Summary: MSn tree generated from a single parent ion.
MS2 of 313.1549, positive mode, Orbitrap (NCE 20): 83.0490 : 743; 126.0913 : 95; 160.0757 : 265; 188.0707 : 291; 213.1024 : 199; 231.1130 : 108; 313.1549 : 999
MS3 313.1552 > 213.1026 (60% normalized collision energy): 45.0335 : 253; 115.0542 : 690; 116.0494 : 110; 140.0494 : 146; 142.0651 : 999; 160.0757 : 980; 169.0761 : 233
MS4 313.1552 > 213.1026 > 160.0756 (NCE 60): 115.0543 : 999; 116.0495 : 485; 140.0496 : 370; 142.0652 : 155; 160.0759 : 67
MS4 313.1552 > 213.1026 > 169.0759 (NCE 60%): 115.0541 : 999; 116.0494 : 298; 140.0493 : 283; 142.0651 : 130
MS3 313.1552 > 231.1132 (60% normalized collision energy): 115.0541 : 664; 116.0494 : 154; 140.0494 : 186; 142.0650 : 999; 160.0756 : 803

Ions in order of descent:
C18H21N2O3+ -(C5H8O2)-> C13H13N2O+ -(C3H3N)-> C10H10NO+
C18H21N2O3+ -(C5H8O2)-> C13H13N2O+ -(C2H4O)-> C11H9N2+
C18H21N2O3+ -(C5H6O)-> C13H15N2O2+
adduct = [M+H]+
formula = C18H20N2O3
smiles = Cc1cc(C(=O)N2CCOCC23CCOC3)nc2ccccc12
